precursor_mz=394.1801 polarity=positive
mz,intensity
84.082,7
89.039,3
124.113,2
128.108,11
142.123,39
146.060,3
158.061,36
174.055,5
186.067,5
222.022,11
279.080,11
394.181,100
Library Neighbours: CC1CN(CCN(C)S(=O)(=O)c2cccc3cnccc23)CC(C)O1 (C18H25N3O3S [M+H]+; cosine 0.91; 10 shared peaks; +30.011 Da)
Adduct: [M+H]+
Formula: C19H27N3O4S
Fragments: 279.080 C13H15N2O3S+, 222.022 C10H8NO3S+, 158.061 C10H8NO+, 142.123 C8H16NO+, 128.108 C7H14NO+
Smiles: Cc1nc(-c2ccc(S(=O)(=O)N(C)CCN3CC(C)OC(C)C3)cc2)co1
Instrument: Bruker timsTOF Pro 2
Collision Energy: stepped 20/40/60 eV
Ccs: 198.2
